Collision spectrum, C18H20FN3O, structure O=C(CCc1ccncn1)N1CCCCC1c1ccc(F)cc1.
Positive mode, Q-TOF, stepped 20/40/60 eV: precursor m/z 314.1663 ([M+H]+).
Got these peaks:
135.0563 999 C7H7N2O+
107.0608 655 C6H7N2+
180.1187 71 C11H15FN+
314.1667 65 C18H21FN3O+
80.0500 50 C5H6N+
